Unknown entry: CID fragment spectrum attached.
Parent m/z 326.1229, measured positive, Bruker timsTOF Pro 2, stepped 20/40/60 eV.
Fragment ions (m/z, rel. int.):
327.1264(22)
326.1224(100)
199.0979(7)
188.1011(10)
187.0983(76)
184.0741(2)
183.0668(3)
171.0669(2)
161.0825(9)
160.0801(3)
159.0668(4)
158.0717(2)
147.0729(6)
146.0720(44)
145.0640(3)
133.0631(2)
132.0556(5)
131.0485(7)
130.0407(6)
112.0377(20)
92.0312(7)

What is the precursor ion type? [M+H]+. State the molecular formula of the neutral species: C14H14F3N5O. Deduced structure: CN(c1ccc2nccnc2n1)C1CCN(CC(F)(F)F)C1=O. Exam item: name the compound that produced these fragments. 3-[methyl({pyrido[2,3-b]pyrazin-6-yl})amino]-1-(2,2,2-trifluoroethyl)pyrrolidin-2-one.
